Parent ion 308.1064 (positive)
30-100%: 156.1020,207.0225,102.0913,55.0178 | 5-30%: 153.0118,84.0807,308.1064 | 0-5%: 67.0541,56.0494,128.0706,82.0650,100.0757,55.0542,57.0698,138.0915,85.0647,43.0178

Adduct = [M+H]+
Neutral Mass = 307.0991
Formula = C14H17N3O3S
Rdbe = 8
Smiles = C(CC(=O)N1CCC(CO)C1)n1cnc2sccc2c1=O
Instrument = Orbitrap ID-X
Collision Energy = NCE 20/30/60 merged
